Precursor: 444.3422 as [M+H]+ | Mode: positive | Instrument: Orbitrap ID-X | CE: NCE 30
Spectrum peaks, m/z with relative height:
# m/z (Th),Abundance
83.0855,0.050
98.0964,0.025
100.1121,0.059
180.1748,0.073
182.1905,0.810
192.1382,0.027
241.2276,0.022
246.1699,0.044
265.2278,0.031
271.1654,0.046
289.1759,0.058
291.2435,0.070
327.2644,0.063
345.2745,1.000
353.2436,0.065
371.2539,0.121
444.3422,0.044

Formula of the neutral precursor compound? C23H45N3O5. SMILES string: CC(C)(C)NC(=O)N(CCCCCCN1CC(O)C(O)C(O)C1CO)C1CCCCC1.
